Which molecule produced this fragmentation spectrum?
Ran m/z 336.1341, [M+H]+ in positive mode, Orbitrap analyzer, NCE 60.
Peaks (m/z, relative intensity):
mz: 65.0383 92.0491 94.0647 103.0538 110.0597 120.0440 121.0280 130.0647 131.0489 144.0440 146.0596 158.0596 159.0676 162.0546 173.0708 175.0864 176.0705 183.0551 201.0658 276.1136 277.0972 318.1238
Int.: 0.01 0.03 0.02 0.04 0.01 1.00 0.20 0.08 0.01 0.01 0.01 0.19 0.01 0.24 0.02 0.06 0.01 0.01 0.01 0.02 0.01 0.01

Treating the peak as [M+H]+ leaves a neutral of 336.1341 - 1.0073 = 335.1268 Da.
Note: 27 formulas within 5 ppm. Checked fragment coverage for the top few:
C19H17N3O3 -0.5 ppm, 100%
C9H15F2N9O3 +0.7 ppm, 99%
C13H18N7O2P +2.6 ppm, 100%
C16H18FN3O4 -3.9 ppm, 100%
C12H14FN9O2 +4.1 ppm, 99%
Result: C19H17N3O3 (-0.5 ppm, RDBE 13). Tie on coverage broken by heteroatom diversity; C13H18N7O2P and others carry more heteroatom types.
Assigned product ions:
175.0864 C10H11N2O+, loss of C9H7NO2
162.0546 C9H8NO2+, loss of C10H10N2O
158.0596 C10H8NO+, loss of C9H10N2O2
130.0647 C9H8N+, loss of C10H10N2O3
120.0440 C7H6NO+, loss of C12H12N2O2
Likely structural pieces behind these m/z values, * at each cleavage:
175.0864 *NCc1cncc(-c2ccco2)c1
162.0546 *C(=O)c1ccc(NC(C)=O)cc1
158.0596 *Cc1cncc(-c2ccco2)c1
The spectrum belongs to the C19H17N3O3 compound c1(-c2cncc(CNC(=O)c3ccc(NC(C)=O)cc3)c2)ccco1.
